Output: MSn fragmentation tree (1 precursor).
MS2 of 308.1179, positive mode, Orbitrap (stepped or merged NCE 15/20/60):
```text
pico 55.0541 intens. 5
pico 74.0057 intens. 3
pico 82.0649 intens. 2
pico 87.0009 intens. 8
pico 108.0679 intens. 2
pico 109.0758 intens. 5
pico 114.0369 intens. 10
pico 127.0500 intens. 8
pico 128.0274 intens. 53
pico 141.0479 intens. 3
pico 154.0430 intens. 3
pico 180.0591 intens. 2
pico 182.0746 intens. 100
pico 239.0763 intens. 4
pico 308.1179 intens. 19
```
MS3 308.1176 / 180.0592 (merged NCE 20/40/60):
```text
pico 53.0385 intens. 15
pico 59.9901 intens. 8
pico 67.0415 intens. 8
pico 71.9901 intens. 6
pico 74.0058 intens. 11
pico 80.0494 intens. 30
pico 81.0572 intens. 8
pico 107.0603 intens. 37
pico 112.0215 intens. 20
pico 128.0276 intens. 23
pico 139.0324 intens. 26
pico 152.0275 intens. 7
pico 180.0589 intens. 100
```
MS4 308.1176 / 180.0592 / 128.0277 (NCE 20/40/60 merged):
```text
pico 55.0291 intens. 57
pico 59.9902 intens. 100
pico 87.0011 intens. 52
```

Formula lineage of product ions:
C13H18N5O2S+, minus C5H8N2O2 gives C8H10N3S+, minus C4H4 gives C4H6N3S+
Selected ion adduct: [M+H]+
Proposed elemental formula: C13H17N5O2S
Q: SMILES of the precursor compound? COc1cnc(OC2CCN(c3nc(C)ns3)CC2)nc1
